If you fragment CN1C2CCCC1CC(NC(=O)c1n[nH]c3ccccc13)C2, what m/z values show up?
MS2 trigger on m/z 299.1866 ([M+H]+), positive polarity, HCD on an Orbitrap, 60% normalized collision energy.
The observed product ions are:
m/e|Abundance|Annotation
70.0647|70|C4H8N+
79.0538|40|C6H7+
81.0694|28|C6H9+
84.0804|6|C5H10N+
96.0803|16|C6H10N+
97.0882|14|C6H11N+
107.0851|7|C8H11+
112.1116|11|C7H14N+
124.1116|7|C8H14N+
138.1273|100|C9H16N+
145.0392|40|C8H5N2O+
